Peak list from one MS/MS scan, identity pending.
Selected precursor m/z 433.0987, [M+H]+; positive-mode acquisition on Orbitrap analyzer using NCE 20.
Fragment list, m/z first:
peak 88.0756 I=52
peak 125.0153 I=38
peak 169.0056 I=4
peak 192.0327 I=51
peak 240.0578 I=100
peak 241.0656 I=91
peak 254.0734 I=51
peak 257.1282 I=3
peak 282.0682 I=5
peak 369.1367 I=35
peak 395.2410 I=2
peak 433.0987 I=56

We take [M+H]+, so the intact neutral weighs 433.0987 - 1.0073 = 432.0914 Da.
Accurate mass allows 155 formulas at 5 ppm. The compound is C21H21ClN2O4S (+0.9 ppm, 12 rings plus double bonds).
So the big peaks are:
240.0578 C15H11ClN+, loss of C6H11NO4S
192.0327 C6H10NO4S+, loss of C15H12ClN
125.0153 C7H6Cl+, loss of C14H16N2O4S; chlorobenzyl
88.0756 C4H10NO+, loss of C17H12ClNO3S
Give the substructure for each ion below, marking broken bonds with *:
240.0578 *c1cn(Cc2ccc(Cl)cc2)c2ccccc12
192.0327 *S(=O)(=O)CC(=O)N1CCOCC1
125.0153 *Cc1ccc(Cl)cc1
88.0756 *N1CCOCC1
Everything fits O=C(CS(=O)(=O)c1cn(Cc2ccc(Cl)cc2)c2ccccc12)N1CCOCC1, a C21H21ClN2O4S molecule.
